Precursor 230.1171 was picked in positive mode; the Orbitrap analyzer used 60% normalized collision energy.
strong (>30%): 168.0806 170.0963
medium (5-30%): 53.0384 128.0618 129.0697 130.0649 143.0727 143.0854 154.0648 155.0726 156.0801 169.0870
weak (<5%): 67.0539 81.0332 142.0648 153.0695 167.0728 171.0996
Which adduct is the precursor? [M+H]+. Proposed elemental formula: C14H15NO2. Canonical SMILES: O=C(O)CC1CCCc2c1[nH]c1ccccc21.
